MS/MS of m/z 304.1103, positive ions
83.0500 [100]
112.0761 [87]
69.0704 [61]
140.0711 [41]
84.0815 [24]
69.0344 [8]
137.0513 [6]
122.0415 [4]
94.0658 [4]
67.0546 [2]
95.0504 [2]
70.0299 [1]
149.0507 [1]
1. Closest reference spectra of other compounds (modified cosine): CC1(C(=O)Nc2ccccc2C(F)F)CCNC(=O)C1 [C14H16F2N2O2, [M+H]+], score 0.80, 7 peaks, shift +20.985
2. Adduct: [M+H]+
3. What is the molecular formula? C15H14FN3O3
4. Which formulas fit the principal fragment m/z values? 140.0711 C7H10NO2+; 112.0761 C6H10NO+; 84.0815 C5H10N+; 83.0500 C5H7O+; 69.0704 C5H9+
5. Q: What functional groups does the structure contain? imide; benzene ring; aryl fluoride
6. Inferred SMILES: CC1C(=O)N(Cc2nc(-c3ccccc3F)no2)C(=O)C1C
7. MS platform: Bruker timsTOF Pro 2
8. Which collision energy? 40 eV
9. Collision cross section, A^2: 166.0
